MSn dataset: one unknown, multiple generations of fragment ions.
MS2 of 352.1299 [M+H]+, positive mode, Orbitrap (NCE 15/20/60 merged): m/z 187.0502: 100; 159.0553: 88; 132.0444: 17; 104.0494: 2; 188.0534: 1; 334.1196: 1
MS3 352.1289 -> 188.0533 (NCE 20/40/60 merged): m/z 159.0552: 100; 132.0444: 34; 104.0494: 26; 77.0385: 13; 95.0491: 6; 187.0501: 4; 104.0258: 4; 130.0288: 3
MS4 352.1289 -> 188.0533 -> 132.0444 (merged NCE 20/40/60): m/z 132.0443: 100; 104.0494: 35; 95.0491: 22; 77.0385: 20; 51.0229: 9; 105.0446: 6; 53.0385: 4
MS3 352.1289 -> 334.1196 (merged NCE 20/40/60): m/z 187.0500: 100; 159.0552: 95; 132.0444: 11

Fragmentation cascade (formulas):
C19H18N3O4+ -(H2O)-> C19H16N3O3+
Molecular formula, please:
C19H17N3O4
Output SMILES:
O=C(Cn1ncc2ccccc2c1=O)NC(Cc1ccccc1)C(=O)O
